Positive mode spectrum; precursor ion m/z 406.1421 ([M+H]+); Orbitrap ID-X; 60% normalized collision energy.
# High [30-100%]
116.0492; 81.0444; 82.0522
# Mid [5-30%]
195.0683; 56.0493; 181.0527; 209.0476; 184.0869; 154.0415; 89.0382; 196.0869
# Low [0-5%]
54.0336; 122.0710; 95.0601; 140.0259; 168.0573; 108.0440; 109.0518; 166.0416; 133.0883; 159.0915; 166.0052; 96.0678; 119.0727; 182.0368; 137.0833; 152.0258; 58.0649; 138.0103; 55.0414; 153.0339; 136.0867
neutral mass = 405.1356
formula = C22H20ClN5O
rdbe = 15
class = Piperazines
groups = lactam, tertiary amine, nitrile, benzene ring, piperazine, imidazole, aryl chloride
smiles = N#Cc1ccc(Cn2cncc2CN2CCN(c3cccc(Cl)c3)C(=O)C2)cc1
